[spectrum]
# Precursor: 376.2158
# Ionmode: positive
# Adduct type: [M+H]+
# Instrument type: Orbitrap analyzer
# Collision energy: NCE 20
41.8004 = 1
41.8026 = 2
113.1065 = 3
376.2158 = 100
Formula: C19H29N5OS
Precursor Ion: C19H30N5OS+
Groups: tertiary amine, piperidine, piperazine, alkyne
Smiles: CN1CCN(CC#CCOC2CCN(c3nc(C4CC4)ns3)CC2)CC1
